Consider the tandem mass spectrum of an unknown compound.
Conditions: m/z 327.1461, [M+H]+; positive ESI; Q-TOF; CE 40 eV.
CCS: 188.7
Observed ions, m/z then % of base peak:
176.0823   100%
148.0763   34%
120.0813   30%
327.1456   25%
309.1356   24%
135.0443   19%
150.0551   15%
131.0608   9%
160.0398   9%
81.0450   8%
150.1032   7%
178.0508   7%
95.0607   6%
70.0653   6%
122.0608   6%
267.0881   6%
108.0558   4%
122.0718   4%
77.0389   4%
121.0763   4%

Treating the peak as [M+H]+ leaves a neutral of 327.1461 - 1.0073 = 326.1388 Da.
Searched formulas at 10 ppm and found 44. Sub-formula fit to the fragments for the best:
C14H19FN4O4 -0.6 ppm, 90%
C17H18N4O3 +2.9 ppm, 100%
C11H19N8O2P +6.0 ppm, 98%
C14H22N4O3S -7.5 ppm, 90%
C10H15FN10O2 +7.6 ppm, 90%
Preferred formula C17H18N4O3 -- +2.9 ppm, RDBE 11, strongest fragment support.
With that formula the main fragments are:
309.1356 C17H17N4O2+, loss of water (H2O)
176.0823 C9H10N3O+, loss of C8H9NO2
160.0398 C9H6NO2+, loss of C8H13N3O
150.1032 C8H12N3+, loss of C9H7NO3
150.0551 C8H8NO2+, loss of C9H11N3O
135.0443 C8H7O2+, loss of C9H12N4O
131.0608 C8H7N2+, loss of C9H12N2O3
120.0813 C8H10N+, loss of C9H9N3O3
81.0450 C4H5N2+, loss of C13H14N2O3
Matched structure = 2-methyl-4-[6-(pyrrolidin-1-yl)pyridazine-3-amido]benzoic acid, C17H18N4O3, c1(C)cc(NC(=O)c2ccc(N3CCCC3)nn2)ccc1C(=O)O
